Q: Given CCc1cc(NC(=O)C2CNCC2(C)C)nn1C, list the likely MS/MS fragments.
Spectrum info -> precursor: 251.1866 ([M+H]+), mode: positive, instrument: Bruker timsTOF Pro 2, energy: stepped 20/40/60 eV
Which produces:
**major** 126.092 [C7H12NO+] 126.104 [C6H12N3+] 138.104 [C7H12N3+] 251.187 [C13H23N4O+]
**moderate** 97.066 [C6H9O+] 98.098 [C6H12N+] 110.073 [C5H8N3+] 233.177 [C13H21N4+]
**minor** 124.051 [C5H6N3O+] 152.083 [C7H10N3O+] 222.161 [C12H20N3O+]
CCS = 163.1
